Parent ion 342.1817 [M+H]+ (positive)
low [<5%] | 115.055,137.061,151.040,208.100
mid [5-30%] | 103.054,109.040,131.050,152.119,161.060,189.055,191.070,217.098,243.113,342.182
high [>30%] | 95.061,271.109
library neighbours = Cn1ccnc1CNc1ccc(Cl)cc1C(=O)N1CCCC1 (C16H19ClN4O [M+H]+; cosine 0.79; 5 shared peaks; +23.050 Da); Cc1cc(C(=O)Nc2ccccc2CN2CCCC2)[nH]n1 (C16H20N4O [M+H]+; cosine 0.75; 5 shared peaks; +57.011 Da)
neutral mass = 341.1739
candidate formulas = C19H23N3O3 (+1.4 ppm), C13H29Cl2N5O (-1.4 ppm), C11H28ClN7OS (-6.0 ppm); 43 CHNOPSFCl formulas within 10 ppm
formula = C19H23N3O3
smiles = COc1cccc2c1OCC(C(=O)N(Cc1cnn(C)c1)C(C)C)=C2
instrument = Bruker timsTOF Pro 2
collision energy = stepped 20/40/60 eV
ccs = 190.8
